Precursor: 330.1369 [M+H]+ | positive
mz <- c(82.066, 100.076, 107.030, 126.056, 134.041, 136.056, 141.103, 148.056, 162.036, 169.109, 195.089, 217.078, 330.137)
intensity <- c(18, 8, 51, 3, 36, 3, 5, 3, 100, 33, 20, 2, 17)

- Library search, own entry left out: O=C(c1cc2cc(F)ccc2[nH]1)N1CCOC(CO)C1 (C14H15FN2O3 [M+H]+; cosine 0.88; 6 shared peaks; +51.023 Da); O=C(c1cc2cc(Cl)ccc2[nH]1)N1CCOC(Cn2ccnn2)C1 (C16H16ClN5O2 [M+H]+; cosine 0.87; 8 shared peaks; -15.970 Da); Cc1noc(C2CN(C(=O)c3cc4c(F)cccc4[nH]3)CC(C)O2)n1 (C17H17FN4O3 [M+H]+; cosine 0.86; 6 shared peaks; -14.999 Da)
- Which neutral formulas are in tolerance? C16H16FN5O2 (+2.5 ppm), C10H21ClFN5O4 (+9.2 ppm), C9H21FN5O5P (+9.7 ppm); 46 CHNOPSFCl formulas within 10 ppm
- What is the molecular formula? C16H16FN5O2
- Which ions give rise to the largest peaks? 195.089 C8H11N4O2+, 162.036 C9H5FNO+, 134.041 C8H5FN+
- Top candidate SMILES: O=C(c1cc2c(F)cccc2[nH]1)N1CCC(O)(Cn2ccnn2)C1
- Instrument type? Bruker timsTOF Pro 2
- Which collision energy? stepped 20/40/60 eV
- Collision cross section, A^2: 176.2
